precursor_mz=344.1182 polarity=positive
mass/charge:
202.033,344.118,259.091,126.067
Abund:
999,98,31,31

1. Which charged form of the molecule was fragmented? [M+H]+
2. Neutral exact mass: 343.1103
3. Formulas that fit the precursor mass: C16H17N5O2S (+1.8 ppm), C12H17N5O7 (-5.5 ppm), C13H23F2NO3S2 (+6.4 ppm), C8H16ClF2N9O2 (+7.5 ppm); 71 CHNOPSFCl formulas within 10 ppm
4. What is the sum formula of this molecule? C16H17N5O2S
5. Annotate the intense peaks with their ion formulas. 259.091 C14H15N2OS+; 202.033 C11H8NOS+; 126.067 C5H8N3O+
6. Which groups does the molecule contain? amide; benzene ring; thiazole
7. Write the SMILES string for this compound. Cc1nc(-c2ccc(C(=O)NCCCn3cn[nH]c3=O)cc2)cs1
8. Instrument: Bruker timsTOF Pro 2
9. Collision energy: 20 eV
10. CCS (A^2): 187.3
